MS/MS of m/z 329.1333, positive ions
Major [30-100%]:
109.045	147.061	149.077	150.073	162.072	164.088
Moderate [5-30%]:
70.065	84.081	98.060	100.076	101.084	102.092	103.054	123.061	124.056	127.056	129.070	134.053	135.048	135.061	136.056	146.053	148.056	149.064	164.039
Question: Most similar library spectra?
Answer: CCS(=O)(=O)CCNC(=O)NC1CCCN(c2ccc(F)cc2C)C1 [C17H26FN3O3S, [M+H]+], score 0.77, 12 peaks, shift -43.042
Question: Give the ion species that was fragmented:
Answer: [M+H]+
Question: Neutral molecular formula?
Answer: C15H21FN2O3S
Question: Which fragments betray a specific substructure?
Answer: 109.045 = fluorobenzyl
Question: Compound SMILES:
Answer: CC1CN(S(=O)(=O)N2CCc3ccc(F)cc3C2C)CCO1
Question: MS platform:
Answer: Bruker timsTOF Pro 2
Question: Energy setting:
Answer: 40 eV
Question: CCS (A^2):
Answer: 167.0
